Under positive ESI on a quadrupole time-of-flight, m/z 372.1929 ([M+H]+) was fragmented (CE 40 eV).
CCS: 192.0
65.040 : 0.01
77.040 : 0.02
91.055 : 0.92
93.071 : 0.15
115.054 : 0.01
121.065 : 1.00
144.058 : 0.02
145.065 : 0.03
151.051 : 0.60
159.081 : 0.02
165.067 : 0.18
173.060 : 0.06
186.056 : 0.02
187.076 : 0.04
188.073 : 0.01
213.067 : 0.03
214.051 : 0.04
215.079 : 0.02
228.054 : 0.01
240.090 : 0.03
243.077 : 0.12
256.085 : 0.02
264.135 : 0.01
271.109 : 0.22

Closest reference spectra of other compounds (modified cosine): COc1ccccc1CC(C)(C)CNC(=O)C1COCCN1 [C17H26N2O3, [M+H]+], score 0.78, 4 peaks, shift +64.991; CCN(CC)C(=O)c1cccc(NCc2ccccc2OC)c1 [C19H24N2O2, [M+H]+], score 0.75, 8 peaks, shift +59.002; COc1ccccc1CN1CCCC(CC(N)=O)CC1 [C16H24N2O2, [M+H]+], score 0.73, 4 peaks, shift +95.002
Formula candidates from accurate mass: C23H24F3N (-1.2 ppm), C11H27FN7O4P (+2.7 ppm), C20H25N3O4 (+3.0 ppm); 58 CHNOPSFCl formulas within 10 ppm
Formula: C20H25N3O4
Hallmark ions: 91.055 = benzyl/tropylium; 77.040 = phenyl
Calc. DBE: 10
Tentative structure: O(Cc1ccccc1OC)C1CCN(C(=O)c2cc3n(n2)CCCO3)CC1
Compound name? 4-[(2-methoxyphenyl)methoxy]-1-{5H,6H,7H-pyrazolo[3,2-b][1,3]oxazine-2-carbonyl}piperidine
